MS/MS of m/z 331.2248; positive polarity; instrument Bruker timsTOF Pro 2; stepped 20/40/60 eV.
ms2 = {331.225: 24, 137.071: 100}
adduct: [M+H]+
neutral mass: 330.2168
formula: C17H26N6O
smiles: C1(c2nncn2C(C)C)CCCN(C(=O)c2c(C)nn(C)c2C)C1
